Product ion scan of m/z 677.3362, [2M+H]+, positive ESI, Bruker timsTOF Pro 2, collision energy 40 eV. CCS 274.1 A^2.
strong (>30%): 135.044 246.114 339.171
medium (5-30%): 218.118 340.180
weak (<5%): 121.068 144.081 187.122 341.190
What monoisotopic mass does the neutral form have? 338.1630
What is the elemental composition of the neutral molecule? C20H22N2O3
Assigned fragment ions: 339.171 C20H23N2O3+; 246.114 C14H16NO3+; 218.118 C13H16NO2+; 187.122 C12H15N2+; 135.044 C8H7O2+
Proposed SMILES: COc1cccc(C(=O)N2CCC(C(=O)Nc3ccccc3)CC2)c1
Common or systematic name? 1-(3-methoxybenzoyl)-N-phenylpiperidine-4-carboxamide
